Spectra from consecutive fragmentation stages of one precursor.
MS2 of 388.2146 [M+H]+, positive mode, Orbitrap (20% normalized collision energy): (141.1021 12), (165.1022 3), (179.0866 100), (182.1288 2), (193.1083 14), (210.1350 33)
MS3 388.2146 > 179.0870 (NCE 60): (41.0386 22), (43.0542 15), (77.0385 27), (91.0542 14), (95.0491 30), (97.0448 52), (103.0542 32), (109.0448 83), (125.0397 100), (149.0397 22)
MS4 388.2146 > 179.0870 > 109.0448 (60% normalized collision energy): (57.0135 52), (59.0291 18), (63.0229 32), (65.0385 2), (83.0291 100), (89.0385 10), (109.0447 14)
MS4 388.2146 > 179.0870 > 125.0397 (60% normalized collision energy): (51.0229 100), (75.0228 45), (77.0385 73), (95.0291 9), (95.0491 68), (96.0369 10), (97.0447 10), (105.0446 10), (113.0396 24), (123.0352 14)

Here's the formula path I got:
C20H27FN5O2+ -(C9H15N5O)-> C11H12FO+ -(C4H6O)-> C7H6F+
C20H27FN5O2+ -(C9H15N5O)-> C11H12FO+ -(C4H6)-> C7H6FO+
FORMULA	C20H26FN5O2
SMILES	CC1(C)CC(NC(=O)N2CCC(Cn3ccnn3)CC2)c2ccc(F)cc2O1
